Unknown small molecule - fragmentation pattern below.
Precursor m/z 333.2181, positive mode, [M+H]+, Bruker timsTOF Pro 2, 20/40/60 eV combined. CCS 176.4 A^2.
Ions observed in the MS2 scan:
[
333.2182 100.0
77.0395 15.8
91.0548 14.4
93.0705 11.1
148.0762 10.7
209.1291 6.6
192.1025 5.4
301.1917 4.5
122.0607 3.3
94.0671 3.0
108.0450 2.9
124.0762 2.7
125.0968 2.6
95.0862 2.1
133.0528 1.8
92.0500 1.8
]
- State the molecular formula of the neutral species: C19H28N2O3
- Molecular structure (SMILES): COC1CC(NCc2ccncc2OCC2CCOC2)C12CCC2
